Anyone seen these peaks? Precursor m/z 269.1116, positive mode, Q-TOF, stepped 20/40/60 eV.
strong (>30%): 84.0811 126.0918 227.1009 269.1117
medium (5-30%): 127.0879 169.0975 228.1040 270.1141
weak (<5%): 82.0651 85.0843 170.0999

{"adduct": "[M+H]+", "formula": "C10H15F3N2O3", "groups": "amide, carbamate, piperidine, trifluoromethyl", "smiles": "CC(=O)N1CCC(NC(=O)OCC(F)(F)F)CC1"}
